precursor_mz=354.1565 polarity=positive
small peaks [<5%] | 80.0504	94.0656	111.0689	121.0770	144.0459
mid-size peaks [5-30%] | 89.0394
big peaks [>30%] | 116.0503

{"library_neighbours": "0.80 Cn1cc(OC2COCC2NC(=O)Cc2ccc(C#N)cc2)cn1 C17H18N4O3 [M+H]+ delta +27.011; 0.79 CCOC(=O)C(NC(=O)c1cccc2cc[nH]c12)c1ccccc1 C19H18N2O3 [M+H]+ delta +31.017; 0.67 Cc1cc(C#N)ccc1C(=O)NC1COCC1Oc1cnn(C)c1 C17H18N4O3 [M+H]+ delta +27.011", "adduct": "[M+H]+", "candidate_formulas": "C18H19N5O3 (+1.2 ppm), C13H19F4N5O2 (+4.9 ppm), C11H24N5O6P (+7.9 ppm); 53 CHNOPSFCl formulas within 10 ppm", "formula": "C18H19N5O3", "precursor_ion": "C18H20N5O3+", "fragments": "144.0459 C9H6NO+, 116.0503 C8H6N+", "groups": "amide, methoxy, benzene ring, pyridine, pyrrolidine", "smiles": "c1ccc2nc(O)cc(C(=O)N3CC(OC)C(c4cn(C)nn4)C3)c2c1", "instrument": "Bruker timsTOF Pro 2", "collision_energy": "60 eV", "ccs": "184.0"}
